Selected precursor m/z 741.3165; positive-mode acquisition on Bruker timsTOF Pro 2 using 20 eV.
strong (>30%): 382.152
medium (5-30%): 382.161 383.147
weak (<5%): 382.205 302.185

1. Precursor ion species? [2M+Na]+
2. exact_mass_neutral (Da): 359.1634
3. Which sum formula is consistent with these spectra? C22H21N3O2
